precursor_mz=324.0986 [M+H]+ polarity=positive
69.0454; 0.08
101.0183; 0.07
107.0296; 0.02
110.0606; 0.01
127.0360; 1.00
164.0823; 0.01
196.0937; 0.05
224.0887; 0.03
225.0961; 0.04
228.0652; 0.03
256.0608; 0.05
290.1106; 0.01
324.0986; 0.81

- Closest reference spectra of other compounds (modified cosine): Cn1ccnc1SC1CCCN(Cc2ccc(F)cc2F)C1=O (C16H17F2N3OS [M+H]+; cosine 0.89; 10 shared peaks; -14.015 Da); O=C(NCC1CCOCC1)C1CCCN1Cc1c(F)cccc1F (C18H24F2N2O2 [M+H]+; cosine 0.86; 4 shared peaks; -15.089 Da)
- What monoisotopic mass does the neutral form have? 323.0904
- Molecular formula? C15H15F2N3OS
- Annotated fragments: 256.0608 C12H12F2NOS+, 228.0652 C11H12F2NS+, 225.0961 C12H13F2NO+, 224.0887 C12H12F2NO+, 196.0937 C11H12F2N+, 127.0360 C7H5F2+, 69.0454 C3H5N2+
- Structure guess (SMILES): O=C1C(Sc2ncc[nH]2)CCCN1Cc1ccc(F)cc1F
- Instrument: Bruker timsTOF Pro 2
- Collision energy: 20/40/60 eV combined
- Collision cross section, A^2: 171.5
